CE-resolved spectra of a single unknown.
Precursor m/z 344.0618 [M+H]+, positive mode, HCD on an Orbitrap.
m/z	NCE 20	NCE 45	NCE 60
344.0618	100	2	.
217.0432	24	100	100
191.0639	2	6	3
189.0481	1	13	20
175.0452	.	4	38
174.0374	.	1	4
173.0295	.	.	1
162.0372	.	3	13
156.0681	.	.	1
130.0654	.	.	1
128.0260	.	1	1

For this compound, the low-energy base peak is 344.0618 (C17H15ClN3OS+) and the high-energy base peak is 217.0432 (C11H9N2OS+).
Which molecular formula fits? C17H14ClN3OS
Annotated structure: O=C(NCc1ccnc(-c2cccs2)c1)Nc1ccccc1Cl
